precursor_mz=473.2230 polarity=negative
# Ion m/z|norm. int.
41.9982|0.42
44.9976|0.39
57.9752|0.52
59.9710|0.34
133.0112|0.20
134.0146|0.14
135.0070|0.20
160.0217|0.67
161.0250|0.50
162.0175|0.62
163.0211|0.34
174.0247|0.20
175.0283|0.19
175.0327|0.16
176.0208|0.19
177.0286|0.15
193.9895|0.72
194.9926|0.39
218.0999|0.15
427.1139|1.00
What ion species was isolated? [M+Cl]-. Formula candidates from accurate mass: C29H33F3 (+0.4 ppm), C22H40ClFO5 (-2.8 ppm), C15H34N8O7 (-3.3 ppm), C26H34N2O4 (+4.0 ppm); 41 CHNOPSFCl formulas within 5 ppm. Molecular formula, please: C26H34N2O4. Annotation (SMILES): C(=O)(COc1cc(C)ccc1C)NC1CCCCC1NC(=O)COc1cc(C)ccc1C. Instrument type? Orbitrap ID-X, MSn scans merged into one pseudo-MS2. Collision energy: stepped or merged NCE 15/20/40/60.
